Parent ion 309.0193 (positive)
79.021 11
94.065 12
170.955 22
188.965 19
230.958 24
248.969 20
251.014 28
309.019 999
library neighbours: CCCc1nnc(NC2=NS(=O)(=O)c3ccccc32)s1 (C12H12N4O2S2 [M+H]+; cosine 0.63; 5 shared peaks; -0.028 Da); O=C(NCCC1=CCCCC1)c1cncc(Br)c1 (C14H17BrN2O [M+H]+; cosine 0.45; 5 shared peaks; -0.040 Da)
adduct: [M+H]+
neutral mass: 308.0119
formula: C14H10Cl2N2O2
smiles: Cc1cc(=O)oc2c1c(C)nn2-c1cc(Cl)ccc1Cl
instrument: Orbitrap ID-X
collision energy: NCE 20
